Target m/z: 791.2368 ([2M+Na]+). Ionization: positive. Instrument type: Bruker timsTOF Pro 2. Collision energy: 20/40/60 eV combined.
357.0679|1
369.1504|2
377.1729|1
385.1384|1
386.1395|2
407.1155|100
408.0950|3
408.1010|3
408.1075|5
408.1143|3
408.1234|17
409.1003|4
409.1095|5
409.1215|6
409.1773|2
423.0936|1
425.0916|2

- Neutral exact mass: 384.1256
- What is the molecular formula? C19H20N4O3S
